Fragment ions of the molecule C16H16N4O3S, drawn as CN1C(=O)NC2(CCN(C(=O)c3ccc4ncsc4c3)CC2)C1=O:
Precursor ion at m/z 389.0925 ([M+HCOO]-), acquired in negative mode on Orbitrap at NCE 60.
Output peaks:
strong (>30%): 41.9981 134.0064 138.0429 203.0277
medium (5-30%): 44.9977 96.0450 113.0352 139.0508 176.0169 177.0122 230.0387 231.0227
